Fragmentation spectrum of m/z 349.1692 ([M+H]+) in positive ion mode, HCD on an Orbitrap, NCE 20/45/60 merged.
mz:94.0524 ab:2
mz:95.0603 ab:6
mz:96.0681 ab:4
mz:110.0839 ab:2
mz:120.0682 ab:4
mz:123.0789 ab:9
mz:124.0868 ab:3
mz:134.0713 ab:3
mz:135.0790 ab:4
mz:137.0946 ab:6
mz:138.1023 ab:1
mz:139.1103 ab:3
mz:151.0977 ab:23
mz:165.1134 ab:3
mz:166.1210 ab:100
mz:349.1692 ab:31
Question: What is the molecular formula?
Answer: C17H24N4O2S
Question: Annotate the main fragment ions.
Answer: 166.1210 C8H14N4+; 151.0977 C7H11N4+; 137.0946 C7H11N3+; 135.0790 C7H9N3+; 123.0789 C6H9N3+; 120.0682 C7H8N2+
Question: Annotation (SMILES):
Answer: Cc1cc(C)c(S(=O)(=O)Nc2c(C)nc(N(C)C)nc2C)cc1C
